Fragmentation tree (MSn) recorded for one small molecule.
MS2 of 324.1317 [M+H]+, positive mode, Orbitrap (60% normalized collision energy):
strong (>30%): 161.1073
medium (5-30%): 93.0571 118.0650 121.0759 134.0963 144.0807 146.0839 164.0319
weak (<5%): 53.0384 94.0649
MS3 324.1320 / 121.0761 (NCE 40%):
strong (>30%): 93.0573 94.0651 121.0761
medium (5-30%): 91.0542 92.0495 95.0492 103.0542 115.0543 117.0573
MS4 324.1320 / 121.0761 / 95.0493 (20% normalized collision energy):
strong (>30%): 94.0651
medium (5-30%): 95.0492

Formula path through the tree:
C16H17F3N3O+, minus C9H8F3NO gives C7H9N2+
Assigned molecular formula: C16H16F3N3O
Structure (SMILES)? Cc1cc(N2CCC(Oc3ccc(C(F)(F)F)cn3)C2)ccn1
